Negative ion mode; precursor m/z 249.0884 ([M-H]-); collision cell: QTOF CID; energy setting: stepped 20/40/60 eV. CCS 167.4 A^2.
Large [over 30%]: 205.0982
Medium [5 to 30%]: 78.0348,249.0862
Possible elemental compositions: C12H14N2O4 (+1.3 ppm), C13H10N6 (-4.1 ppm), C11H19ClO4 (-6.0 ppm), C7H14F4N2O3 (+6.5 ppm), C12H14F4O (-9.6 ppm); 16 CHNOPSFCl formulas within 10 ppm. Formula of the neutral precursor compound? C12H14N2O4. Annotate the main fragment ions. 205.0982 C11H13N2O2-; 78.0348 C5H4N-. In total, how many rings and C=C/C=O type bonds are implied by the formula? 7. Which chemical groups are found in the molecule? carboxylic acid; amide; pyridine. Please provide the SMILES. O=C(NC1CCOCC1)c1ccnc(C(=O)O)c1.
